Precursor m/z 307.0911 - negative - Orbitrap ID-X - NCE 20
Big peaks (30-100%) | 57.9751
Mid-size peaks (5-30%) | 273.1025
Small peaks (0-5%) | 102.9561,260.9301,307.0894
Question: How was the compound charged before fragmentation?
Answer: [M-H]-
Question: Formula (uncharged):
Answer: C18H16N2OS
Question: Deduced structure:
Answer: CC1=C(C(=O)c2ccccc2)C(c2ccccc2)NC(=S)N1
